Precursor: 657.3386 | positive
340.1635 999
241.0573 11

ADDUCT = [2M+Na]+
NEUTRAL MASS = 317.1739
FORMULA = C17H23N3O3
FRAGMENTS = 340.1635 C17H23N3NaO3+
INSTRUMENT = Bruker timsTOF Pro 2
COLLISION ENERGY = 40 eV
CCS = 258.4
